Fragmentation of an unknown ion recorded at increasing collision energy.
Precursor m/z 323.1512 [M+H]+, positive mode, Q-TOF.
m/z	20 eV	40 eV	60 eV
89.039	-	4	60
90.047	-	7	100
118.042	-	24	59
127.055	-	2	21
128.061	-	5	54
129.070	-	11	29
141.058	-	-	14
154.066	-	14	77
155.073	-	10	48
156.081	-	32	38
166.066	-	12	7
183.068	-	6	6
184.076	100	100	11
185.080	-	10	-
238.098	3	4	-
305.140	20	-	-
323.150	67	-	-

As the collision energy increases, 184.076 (C12H10NO+) gives way to 90.047 (C7H6+) as the dominant ion.
formula	C18H18N4O2
smiles	Cc1cc(=O)[nH]c(CNC(=O)c2ccc(Cn3cccc3)cc2)n1
